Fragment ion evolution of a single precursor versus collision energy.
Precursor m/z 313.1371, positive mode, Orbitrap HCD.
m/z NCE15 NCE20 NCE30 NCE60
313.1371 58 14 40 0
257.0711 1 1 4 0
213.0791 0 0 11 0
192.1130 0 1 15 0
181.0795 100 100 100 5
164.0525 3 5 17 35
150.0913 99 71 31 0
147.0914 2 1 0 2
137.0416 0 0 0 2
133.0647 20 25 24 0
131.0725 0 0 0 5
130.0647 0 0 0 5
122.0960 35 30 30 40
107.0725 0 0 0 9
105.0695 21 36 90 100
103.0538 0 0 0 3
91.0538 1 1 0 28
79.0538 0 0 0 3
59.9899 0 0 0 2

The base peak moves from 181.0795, C9H13N2S+, at the lowest energy to 105.0695, C8H9+, at the highest.
{"adduct": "[M+H]+", "fragments": "181.0795 C9H13N2S+; 164.0525 C9H10NS+; 133.0647 C9H9O+; 122.0960 C8H12N+; 105.0695 C8H9+; 91.0538 C7H7+", "formula": "C18H20N2OS", "smiles": "Cc1cccc(NC(S)=NC(=O)CCc2ccccc2)c1C"}
